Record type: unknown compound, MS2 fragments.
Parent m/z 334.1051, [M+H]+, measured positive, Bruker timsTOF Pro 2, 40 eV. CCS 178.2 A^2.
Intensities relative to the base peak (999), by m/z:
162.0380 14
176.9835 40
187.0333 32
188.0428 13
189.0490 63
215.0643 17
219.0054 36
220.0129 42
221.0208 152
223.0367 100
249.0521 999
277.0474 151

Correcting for [M+H]+, the parent compound comes out at 334.1051 - 1.0073 = 333.0978 Da.
Taking C16H19N3OS2 from the 72 candidates at 10 ppm (+2.6 ppm error, RDBE 9).
Diagnostic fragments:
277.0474 C13H13N2OS2+, loss of C3H7N
249.0521 C12H13N2S2+, loss of C4H7NO
223.0367 C10H11N2S2+, loss of C6H9NO
221.0208 C10H9N2S2+, loss of C6H11NO
189.0490 C10H9N2S+, loss of C6H11NOS
Structural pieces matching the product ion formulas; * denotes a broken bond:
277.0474 *C(=O)C(C)Sc1ncnc2sc3c(c12)CCCC3
249.0521 *C(C)Sc1ncnc2sc3c(c12)CCCC3
223.0367 *Sc1ncnc2sc3c(c12)CCCC3
221.0208 *Sc1ncnc2sc3c(c12)CCCC3
Compound: CC(Sc1ncnc2sc3c(c12)CCCC3)C(=O)NC1CC1; Formula: C16H19N3OS2
